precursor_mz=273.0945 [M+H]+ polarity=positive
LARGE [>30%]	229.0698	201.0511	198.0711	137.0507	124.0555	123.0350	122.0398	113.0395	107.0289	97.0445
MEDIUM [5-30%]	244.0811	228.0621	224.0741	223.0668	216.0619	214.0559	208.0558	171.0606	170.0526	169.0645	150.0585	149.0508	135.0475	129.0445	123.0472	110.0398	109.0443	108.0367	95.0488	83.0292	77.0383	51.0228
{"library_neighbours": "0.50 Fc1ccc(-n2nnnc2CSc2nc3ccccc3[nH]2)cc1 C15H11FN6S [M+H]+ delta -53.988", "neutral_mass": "272.0874", "candidate_formulas": "C16H16O2S (+0.5 ppm), C14H10F2N4 (-0.5 ppm), C8H12N6O5 (+1.1 ppm), C8H20N2O4S2 (+2.8 ppm), C13H17FO3S (-3.7 ppm); 16 CHNOPSFCl formulas within 5 ppm", "formula": "C14H10F2N4", "fragments": "223.0668 C14H8FN2+, 109.0443 C7H6F+, 97.0445 C6H6F+, 77.0383 C6H5+", "smiles": "Nc1c(-c2ccc(F)cc2)nnn1-c1ccccc1F", "name": "1-(2-fluorophenyl)-4-(4-fluorophenyl)-1H-1,2,3-triazol-5-amine", "instrument": "Orbitrap ID-X", "collision_energy": "60% (normalized)"}
